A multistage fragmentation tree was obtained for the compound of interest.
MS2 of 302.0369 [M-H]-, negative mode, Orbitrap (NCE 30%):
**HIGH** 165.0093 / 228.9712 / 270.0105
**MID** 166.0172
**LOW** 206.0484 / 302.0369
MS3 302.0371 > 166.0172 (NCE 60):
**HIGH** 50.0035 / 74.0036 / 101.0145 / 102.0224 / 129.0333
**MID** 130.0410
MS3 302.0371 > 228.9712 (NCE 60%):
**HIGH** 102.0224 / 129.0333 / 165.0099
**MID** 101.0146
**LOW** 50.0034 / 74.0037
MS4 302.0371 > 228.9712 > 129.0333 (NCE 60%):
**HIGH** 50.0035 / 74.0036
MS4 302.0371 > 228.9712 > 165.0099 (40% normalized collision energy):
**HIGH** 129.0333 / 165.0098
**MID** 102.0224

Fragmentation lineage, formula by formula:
C11H13ClN3O3S- -(C4H8O3S)-> C7H5ClN3-
FORMULA	C11H14ClN3O3S
SMILES	C(C)(CS(=O)(=O)Nc1cc(Cl)cc2cn[nH]c12)OC
